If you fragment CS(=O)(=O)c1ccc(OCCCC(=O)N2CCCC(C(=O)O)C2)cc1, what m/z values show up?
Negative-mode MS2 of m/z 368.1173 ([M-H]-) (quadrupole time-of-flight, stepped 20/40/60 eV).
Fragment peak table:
Major: 368.118, 171.012 | Moderate: 155.989, 128.072, 108.021, 92.026
Collision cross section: 194.6
